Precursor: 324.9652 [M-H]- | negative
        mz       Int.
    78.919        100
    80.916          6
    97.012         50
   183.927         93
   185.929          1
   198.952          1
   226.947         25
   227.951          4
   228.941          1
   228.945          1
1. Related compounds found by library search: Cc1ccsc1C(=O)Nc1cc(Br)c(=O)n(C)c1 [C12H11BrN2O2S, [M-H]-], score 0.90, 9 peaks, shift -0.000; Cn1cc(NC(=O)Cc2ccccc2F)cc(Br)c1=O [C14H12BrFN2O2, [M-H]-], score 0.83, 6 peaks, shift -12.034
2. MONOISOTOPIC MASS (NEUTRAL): 325.9725
3. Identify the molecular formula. C12H11BrN2O2S
4. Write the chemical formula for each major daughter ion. 226.947 C7H4BrN2O2-; 183.927 C5HBrN2O-; 97.012 C5H5S-; 78.919 Br-
5. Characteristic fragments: 78.919 = bromide
6. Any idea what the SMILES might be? Cc1ccc(C(=O)Nc2cc(Br)c(=O)n(C)c2)s1
7. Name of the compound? N-(5-bromo-1-methyl-6-oxo-1,6-dihydropyridin-3-yl)-5-methylthiophene-2-carboxamide
8. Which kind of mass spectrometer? Bruker timsTOF Pro 2
9. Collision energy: 40 eV
10. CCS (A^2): 166.7
